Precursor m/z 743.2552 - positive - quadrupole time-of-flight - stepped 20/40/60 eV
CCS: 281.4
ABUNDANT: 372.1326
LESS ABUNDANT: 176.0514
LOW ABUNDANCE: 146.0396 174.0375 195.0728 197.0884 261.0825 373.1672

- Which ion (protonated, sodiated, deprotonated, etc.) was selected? [2M+H]+
- Elemental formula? C20H16F3N3O
- Suggested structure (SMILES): O=C(c1cnc2ccc(F)cc2c1)N1CCN(c2cc(F)ccc2F)CC1
